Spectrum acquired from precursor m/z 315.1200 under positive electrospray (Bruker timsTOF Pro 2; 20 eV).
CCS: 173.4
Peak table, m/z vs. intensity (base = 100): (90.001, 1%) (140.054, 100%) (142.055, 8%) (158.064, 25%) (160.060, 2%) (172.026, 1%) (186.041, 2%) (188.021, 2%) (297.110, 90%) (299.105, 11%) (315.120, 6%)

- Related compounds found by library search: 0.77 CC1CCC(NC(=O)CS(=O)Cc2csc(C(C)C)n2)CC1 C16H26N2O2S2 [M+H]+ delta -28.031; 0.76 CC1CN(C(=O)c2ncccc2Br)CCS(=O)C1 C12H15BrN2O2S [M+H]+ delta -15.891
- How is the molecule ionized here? [M+H]+
- Give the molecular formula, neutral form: C14H22N2O2S2
- Calculate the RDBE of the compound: 5
- List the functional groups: amide; thiazole
- Annotated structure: CC(C)c1nc(CS(=O)CC(=O)NC2CCCC2)cs1
- Name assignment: N-cyclopentyl-2-{[2-(propan-2-yl)-1,3-thiazol-4-yl]methanesulfinyl}acetamide
